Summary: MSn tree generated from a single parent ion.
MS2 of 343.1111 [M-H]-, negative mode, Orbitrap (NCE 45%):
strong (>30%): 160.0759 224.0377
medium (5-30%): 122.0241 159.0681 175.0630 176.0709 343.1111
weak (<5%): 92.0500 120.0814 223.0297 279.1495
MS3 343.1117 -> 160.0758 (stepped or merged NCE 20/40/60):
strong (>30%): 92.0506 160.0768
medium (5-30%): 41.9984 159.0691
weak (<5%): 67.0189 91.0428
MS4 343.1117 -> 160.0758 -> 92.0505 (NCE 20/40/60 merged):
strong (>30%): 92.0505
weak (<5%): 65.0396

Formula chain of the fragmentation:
C18H19N2O3S- -(C8H9NO2S)-> C10H10NO- -(C4H4O)-> C6H6N-
1. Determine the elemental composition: C18H20N2O3S
2. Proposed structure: Cc1cccc(C)c1NS(=O)(=O)c1ccc(NC(=O)C2CC2)cc1
